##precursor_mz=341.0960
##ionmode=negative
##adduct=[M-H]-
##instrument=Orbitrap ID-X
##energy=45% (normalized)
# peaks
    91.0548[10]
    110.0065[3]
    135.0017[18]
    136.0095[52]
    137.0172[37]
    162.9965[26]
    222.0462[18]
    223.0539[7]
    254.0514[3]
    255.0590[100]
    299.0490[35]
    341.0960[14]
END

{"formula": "C18H18N2O3S", "smiles": "Cc1c(C(=O)OC(C)C)sc(NC(=O)Cc2ccccc2)c1C#N"}
